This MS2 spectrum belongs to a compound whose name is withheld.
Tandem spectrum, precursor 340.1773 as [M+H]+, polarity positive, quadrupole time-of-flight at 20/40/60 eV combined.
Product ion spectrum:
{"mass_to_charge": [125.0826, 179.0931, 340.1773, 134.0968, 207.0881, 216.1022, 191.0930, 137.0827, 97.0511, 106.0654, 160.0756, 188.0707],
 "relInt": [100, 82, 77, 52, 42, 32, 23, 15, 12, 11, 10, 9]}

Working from [M+H]+: M = 340.1773 - 1.0073 = 339.1700 Da.
The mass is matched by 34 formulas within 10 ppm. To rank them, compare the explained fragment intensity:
C18H21N5O2 +1.5 ppm, 100%
C15H22FN5O3 -1.9 ppm, 100%
C15H25N5O2S -8.5 ppm, 100%
C13H22ClN9 +4.0 ppm, 81%
Tied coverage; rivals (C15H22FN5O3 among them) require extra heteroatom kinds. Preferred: C18H21N5O2, +1.5 ppm, RDBE 11.
Assign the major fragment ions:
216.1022 C13H14NO2+, loss of C5H8N4
207.0881 C9H11N4O2+, loss of C9H11N
179.0931 C8H11N4O+, loss of C10H11NO
134.0968 C9H12N+, loss of C9H10N4O2
125.0826 C5H9N4+, loss of C13H13NO2
Each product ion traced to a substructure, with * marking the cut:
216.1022 *C(=O)C1CC(=O)N(c2cccc(CC)c2)C1
207.0881 *C(=O)CC(*)C(=O)N1CCCn2ncnc21
134.0968 *CN(*)c1cccc(CC)c1
125.0826 *N1CCCn2ncnc21
All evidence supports C18H21N5O2 with the connectivity c1ccc(N2CC(C(=O)N3CCCn4ncnc43)CC2=O)cc1CC.
